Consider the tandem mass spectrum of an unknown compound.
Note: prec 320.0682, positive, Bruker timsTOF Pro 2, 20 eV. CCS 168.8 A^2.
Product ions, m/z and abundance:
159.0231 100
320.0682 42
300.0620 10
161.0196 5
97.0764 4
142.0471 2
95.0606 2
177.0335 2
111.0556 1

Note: [M+H]+ assumed; M = 320.0682 - 1.0073 = 319.0609 Da.
Elemental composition C12H12F3N3O2S (+2.2 ppm, RDBE 7), picked from 75 formulas within 10 ppm.
My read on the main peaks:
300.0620 C12H12F2N3O2S+, loss of hydrogen fluoride (FH)
159.0231 C5H7N2O2S+, loss of C7H6F3N
97.0764 C5H9N2+, loss of C7H4F3NO2S
Each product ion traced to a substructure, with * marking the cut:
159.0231 *S(=O)(=O)c1cn(C)c(C)n1
97.0764 *c1cn(C)c(C)n1
Identity: 1,2-dimethyl-N-[4-(trifluoromethyl)phenyl]-1H-imidazole-4-sulfonamide, C12H12F3N3O2S, structure Cc1nc(S(=O)(=O)Nc2ccc(C(F)(F)F)cc2)cn1C.
Some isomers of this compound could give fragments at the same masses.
